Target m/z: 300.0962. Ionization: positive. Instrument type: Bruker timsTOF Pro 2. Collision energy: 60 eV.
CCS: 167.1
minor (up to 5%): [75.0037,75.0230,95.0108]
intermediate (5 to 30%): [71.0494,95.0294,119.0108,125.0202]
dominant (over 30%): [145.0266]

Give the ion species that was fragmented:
[M+H]+
What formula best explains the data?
C13H12F3N3O2
Resolved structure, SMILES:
Fc1cc(CNc2nnc(C3CCCO3)o2)cc(F)c1F
